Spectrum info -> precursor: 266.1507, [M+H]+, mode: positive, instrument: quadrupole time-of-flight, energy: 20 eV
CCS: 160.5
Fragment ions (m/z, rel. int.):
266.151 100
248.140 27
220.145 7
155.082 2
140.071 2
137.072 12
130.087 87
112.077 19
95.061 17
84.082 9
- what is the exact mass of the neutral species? 265.1426
- Precursor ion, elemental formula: C13H20N3O3+
- Loss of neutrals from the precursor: H2O (water) to 248.140
- Is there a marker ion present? 84.082 = tetrahydropyridinium (piperidine type)
- Provide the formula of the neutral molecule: C13H19N3O3
- Unsaturation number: 6
- List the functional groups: carboxylic acid, amide, piperidine, pyrazole
- Structure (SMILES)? c1(CCC(=O)N2CCCC(C(=O)O)C2)cnn(C)c1
- Record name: 1-[3-(1-methyl-1H-pyrazol-4-yl)propanoyl]piperidine-3-carboxylic acid
